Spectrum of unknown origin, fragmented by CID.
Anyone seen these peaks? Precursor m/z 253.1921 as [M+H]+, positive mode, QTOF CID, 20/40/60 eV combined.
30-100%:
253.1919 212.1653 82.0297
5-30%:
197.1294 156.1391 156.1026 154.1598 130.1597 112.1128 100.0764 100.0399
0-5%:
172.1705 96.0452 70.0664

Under [M+H]+, neutral M equals 253.1921 - 1.0073 = 252.1848 Da.
Q: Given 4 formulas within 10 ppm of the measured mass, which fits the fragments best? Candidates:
C11H25FN2O3 -0.4 ppm, 9%
C7H24N8S +1.4 ppm, 8%
C14H24N2O2 +4.1 ppm, 69%
In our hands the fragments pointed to C14H24N2O2: +4.1 ppm, RDBE 4.
Here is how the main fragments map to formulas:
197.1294 C10H17N2O2+, loss of butene (C4H8)
156.1391 C9H18NO+, loss of C5H7NO
154.1598 C10H20N+, loss of C4H5NO2
130.1597 C8H20N+, loss of C6H5NO2
112.1128 C7H14N+, loss of C7H11NO2
100.0764 C5H10NO+, loss of C9H15NO
82.0297 C4H4NO+, loss of C10H21NO
Conclusion: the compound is CCCCN(CCCC)C(=O)Cc1cc(C)no1, formula C14H24N2O2.
